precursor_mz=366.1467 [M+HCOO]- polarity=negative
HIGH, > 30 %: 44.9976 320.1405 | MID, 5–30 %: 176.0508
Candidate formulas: C12H19N9S (+0.3 ppm), C16H20FN3O3 (-1.2 ppm), C17H24NO3P (-2.7 ppm), C11H23N5O4S (+4.4 ppm); 19 CHNOPSFCl formulas within 5 ppm. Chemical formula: C16H20FN3O3. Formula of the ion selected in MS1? C17H21FN3O5-. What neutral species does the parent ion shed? CH2O2 (formic acid from the adduct) to 320.1405. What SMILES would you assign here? O=C(NC1CC(=O)N(c2cccc(F)c2)C1)N1CCC(O)CC1. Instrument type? Orbitrap ID-X. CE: NCE 15%.
